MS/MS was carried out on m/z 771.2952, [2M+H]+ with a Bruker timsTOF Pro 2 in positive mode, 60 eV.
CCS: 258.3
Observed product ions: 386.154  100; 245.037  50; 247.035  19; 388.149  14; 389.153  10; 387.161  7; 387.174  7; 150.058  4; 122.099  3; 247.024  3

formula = C22H24ClNO3
fragments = 245.037 C14H10ClO2+
smiles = N1(C(=O)c2cccc(OCc3ccc(Cl)cc3)c2)CCCC2COCCC21
